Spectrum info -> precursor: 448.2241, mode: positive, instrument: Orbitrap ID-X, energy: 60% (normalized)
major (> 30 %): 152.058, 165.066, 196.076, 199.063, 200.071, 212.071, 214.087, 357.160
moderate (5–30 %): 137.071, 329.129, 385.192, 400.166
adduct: [M+H]+
formula: C26H29N3O4
fragments: 357.160 C23H21N2O2+; 214.087 C13H12NO2+; 212.071 C13H10NO2+; 200.071 C12H10NO2+; 199.063 C12H9NO2+; 196.076 C13H10NO+; 165.066 C8H9N2O2+; 152.058 C7H8N2O2+
class: 1-benzopyrans
smiles: CC1(C)C=Cc2c(ccc3c2N=C2C3(O)CC34NC(=O)C5(CCCN5C3=O)CC4C2(C)C)O1
name: Taichunamide H
reported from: Aspergillus versicolor
